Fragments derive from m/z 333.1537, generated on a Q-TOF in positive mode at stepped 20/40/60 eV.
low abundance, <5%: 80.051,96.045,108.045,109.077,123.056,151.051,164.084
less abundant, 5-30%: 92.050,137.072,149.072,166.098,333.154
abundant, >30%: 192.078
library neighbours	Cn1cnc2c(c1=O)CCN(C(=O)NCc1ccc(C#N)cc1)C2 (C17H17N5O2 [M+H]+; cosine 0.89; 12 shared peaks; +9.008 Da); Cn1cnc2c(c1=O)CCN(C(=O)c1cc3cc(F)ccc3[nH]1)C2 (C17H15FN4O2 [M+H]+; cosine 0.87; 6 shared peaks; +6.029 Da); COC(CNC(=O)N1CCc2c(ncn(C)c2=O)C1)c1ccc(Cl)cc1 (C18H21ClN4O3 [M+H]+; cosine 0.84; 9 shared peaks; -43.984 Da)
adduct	[M+H]+
formula	C14H19F3N4O2
precursor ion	C14H20F3N4O2+
rdbe	6
smiles	CC(C)C(NC(=O)N1CCc2c(ncn(C)c2=O)C1)C(F)(F)F
